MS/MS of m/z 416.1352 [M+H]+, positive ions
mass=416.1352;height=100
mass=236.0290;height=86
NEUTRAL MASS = 415.1278
CANDIDATE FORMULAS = C20H19F2N5OS (+0.2 ppm), C19H21ClF3N3O2 (+1.2 ppm), C24H24Cl2FN (+2.3 ppm); 86 CHNOPSFCl formulas within 5 ppm
FORMULA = C20H19F2N5OS
FRAGMENTS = 236.0290 C10H7FN3OS+
NAME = 5-FLUORO-N-{5-[4-(4-FLUOROPHENYL)PIPERAZINE-1-CARBONYL]-4-METHYL-1,3-THIAZOL-2-YL}PYRIDIN-2-AMINE
SMILES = c1cc(F)cnc1Nc1nc(C)c(C(=O)N2CCN(c3ccc(F)cc3)CC2)s1
INSTRUMENT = Orbitrap ID-X
COLLISION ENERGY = 20% (normalized)
